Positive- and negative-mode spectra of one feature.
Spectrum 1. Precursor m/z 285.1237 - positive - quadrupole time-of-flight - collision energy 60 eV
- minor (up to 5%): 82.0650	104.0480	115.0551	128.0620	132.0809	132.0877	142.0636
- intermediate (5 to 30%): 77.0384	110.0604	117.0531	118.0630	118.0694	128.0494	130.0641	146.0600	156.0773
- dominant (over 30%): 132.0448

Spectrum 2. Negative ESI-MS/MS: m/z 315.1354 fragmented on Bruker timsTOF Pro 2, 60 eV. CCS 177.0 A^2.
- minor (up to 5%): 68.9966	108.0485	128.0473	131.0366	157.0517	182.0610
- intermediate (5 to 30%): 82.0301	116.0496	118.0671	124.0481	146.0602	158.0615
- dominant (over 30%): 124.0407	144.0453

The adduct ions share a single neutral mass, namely 316.1426 from 285.1237 as [M+H-CH3OH]+; 316.1427 from 315.1354 as [M-H]-.
{"formula": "C17H20N2O4", "fragments": "from the [M+H-CH3OH]+ precursor, 146.0600 C9H8NO+, 132.0448 C8H6NO+, 130.0641 C9H8N+, 128.0494 C9H6N+, 77.0384 C6H5+", "smiles": "COC(=O)C1(NC(=O)CCC2Cc3ccccc3NC2=O)CC1"}
